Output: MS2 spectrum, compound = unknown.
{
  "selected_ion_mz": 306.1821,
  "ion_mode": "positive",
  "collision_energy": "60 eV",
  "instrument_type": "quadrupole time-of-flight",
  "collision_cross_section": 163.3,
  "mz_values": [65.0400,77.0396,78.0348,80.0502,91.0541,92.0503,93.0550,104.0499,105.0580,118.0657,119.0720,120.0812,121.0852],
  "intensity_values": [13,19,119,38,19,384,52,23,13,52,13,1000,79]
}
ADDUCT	[M+H]+
PRECURSOR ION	C16H24N3O3+
FORMULA	C16H23N3O3
RDBE	7
SMILES	COCC(=O)N1CCN(C(=O)C(C)(C)c2ccccn2)CC1
